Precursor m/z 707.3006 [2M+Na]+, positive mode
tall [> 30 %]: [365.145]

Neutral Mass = 342.1555
Formula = C17H21F3N2O2
Precursor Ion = C34H42F6N4NaO4+
Instrument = Bruker timsTOF Pro 2
Collision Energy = 60 eV
Ccs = 261.1
